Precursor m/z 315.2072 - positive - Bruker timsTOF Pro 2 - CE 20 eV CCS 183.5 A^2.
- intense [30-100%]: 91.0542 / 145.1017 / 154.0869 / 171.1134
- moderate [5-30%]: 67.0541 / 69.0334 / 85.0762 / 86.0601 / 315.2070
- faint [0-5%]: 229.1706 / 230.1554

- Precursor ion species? [M+H]+
- Which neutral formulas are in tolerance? C19H26N2O2 (+1.6 ppm), C9H24F2N8O2 (+2.8 ppm), C12H23FN8O (+6.5 ppm); 18 CHNOPSFCl formulas within 10 ppm
- Composition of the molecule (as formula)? C19H26N2O2
- Identify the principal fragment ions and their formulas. 171.1134 C8H15N2O2+, 154.0869 C8H12NO2+, 145.1017 C11H13+
- What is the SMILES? O=C(CCCNC(=O)C1CC1)NC(c1ccccc1)C1CCC1
